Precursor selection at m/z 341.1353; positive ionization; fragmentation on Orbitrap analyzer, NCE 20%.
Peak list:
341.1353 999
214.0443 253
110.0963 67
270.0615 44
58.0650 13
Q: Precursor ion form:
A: [M+H]+
Q: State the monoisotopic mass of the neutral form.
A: 340.1279
Q: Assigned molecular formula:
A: C16H24N2O2S2
Q: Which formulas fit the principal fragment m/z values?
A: 270.0615 C12H16NO2S2+; 110.0963 C7H12N+
Q: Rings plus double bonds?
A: 6
Q: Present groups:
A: tertiary amine; sulfonamide; thioether; benzene ring; pyrrolidine
Q: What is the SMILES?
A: C1CSCC(CN2CCCC2)N(S(=O)(=O)c2ccccc2)C1
